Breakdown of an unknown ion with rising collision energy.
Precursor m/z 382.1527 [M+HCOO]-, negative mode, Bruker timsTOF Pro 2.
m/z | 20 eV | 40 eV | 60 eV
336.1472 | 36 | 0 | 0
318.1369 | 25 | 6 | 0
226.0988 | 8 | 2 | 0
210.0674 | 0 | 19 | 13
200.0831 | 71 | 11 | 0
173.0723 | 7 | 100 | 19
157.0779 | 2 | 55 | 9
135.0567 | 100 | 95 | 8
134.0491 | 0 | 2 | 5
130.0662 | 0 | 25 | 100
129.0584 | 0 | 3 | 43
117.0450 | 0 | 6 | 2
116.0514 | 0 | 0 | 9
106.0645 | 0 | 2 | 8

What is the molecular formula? C18H19N5O2
Enter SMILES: Cc1ccccc1-n1cc(C(=O)NC2CC(O)C2n2cccn2)cn1
